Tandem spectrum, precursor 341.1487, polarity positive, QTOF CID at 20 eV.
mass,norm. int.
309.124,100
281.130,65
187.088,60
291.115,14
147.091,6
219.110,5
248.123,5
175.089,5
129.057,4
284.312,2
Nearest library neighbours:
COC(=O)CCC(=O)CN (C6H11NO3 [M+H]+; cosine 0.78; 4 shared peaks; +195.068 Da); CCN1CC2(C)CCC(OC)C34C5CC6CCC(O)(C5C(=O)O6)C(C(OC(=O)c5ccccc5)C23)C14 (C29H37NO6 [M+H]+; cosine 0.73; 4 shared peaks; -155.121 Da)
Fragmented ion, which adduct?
[M+H]+
From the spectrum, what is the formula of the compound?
C19H20N2O4
Neutral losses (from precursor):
CH4O (methanol) to 309.124
double_bond_equivalents:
11
Translate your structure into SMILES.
COCN1C(=O)CCc2cc(NC(=O)COc3ccccc3)ccc21
